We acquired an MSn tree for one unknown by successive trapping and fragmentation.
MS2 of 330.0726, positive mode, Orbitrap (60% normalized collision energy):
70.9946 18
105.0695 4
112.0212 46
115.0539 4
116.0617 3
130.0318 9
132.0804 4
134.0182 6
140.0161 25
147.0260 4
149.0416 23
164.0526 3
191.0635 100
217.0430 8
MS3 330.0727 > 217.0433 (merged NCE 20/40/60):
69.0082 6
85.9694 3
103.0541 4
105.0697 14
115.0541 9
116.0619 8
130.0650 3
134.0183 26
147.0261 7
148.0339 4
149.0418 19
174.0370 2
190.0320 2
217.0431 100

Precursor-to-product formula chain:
C16H16N3OS2+ -(C5H7NS)-> C11H9N2OS+
ADDUCT	[M+H]+
FORMULA	C16H15N3OS2
SMILES	Cc1nc(CC(=O)Nc2nc(-c3ccccc3)c(C)s2)cs1
NAME	2-(2-METHYL-1,3-THIAZOL-4-YL)-N-(5-METHYL-4-PHENYL-1,3-THIAZOL-2-YL)ACETAMIDE
